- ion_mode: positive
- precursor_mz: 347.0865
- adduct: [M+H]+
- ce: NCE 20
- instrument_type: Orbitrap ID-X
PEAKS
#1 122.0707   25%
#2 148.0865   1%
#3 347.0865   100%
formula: C16H19BrN4
groups: tertiary amine, benzene ring, piperazine, pyrimidine, aryl bromide
smiles: C1CN(CCc2ccc(Br)cc2)CCN1c1ccncn1
